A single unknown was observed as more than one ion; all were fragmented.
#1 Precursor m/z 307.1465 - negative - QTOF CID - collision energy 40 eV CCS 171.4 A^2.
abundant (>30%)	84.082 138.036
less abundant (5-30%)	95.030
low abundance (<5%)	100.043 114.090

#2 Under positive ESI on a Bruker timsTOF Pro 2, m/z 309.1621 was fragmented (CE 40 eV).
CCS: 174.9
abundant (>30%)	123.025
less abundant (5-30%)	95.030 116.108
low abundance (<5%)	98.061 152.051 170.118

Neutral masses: 308.1538 from 307.1465 as [M-H]-; 308.1548 from 309.1621 as [M+H]+.
Elemental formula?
C16H21FN2O3
Formula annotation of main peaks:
from the [M-H]- precursor, 138.036 C7H5FNO-; 95.030 C6H4F-; 84.082 C5H10N-
Structure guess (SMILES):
CC1CCOCCN1C(=O)CCNC(=O)c1ccc(F)cc1
